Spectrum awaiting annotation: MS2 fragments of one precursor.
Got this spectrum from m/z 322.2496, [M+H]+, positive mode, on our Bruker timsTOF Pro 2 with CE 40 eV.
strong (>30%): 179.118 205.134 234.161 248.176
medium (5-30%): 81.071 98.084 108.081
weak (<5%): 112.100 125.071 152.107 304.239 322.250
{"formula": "C18H31N3O2", "smiles": "CC(C)(C)C(O)CN1CCN(C(=O)C2(C#N)CCCCC2)CC1"}
